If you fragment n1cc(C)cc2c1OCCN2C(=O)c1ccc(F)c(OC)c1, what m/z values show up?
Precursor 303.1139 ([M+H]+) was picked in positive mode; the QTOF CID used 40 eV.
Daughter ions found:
DOMINANT (30-100%): 153.0351; 125.0401
INTERMEDIATE (5-30%): 95.0294; 77.0387
MINOR (0-5%): 110.0164; 97.0448; 123.0677
CCS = 171.1
